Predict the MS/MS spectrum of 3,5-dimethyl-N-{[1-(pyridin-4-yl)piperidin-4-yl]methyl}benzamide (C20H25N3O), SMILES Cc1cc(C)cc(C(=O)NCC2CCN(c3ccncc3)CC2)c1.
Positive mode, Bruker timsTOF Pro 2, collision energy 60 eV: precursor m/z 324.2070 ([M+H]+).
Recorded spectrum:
peak_mz | height
77.039 | 199
79.042 | 379
79.054 | 236
103.055 | 169
105.070 | 999
107.061 | 526
108.068 | 245
133.065 | 403
